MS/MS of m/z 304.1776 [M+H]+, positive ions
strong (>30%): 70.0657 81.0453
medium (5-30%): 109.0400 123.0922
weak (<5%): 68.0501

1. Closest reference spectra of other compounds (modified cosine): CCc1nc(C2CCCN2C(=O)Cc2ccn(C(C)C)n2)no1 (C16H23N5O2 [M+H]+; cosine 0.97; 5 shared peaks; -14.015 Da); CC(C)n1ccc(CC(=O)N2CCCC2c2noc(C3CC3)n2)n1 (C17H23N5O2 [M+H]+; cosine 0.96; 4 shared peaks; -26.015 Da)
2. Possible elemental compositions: C10H24F3N5S (-0.4 ppm), C15H21N5O2 (+2.6 ppm), C14H26ClN3O2 (-3.4 ppm), C12H25ClF3N3 (+4.7 ppm), C10H21F4N5O (+6.9 ppm); 14 CHNOPSFCl formulas within 10 ppm
3. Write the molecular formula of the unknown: C15H21N5O2
4. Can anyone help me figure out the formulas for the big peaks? 123.0922 C7H11N2+; 81.0453 C4H5N2+; 70.0657 C4H8N+
5. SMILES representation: Cc1nc(C2CCCN2C(=O)Cc2ccn(C(C)C)n2)no1
6. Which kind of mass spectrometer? Bruker timsTOF Pro 2
7. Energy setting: 60 eV
8. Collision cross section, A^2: 173.9
